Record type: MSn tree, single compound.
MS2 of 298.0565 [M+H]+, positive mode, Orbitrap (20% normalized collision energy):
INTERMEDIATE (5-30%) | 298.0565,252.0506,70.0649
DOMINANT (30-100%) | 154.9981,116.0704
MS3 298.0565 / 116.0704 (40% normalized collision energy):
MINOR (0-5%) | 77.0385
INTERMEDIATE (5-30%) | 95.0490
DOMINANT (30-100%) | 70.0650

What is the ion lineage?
C13H16NO3S2+, minus C8H6OS2 gives C5H10NO2+
Formula	C13H15NO3S2
Smiles	C(=O)(O)C1CCCN1C(=O)C1SCCc2sccc21
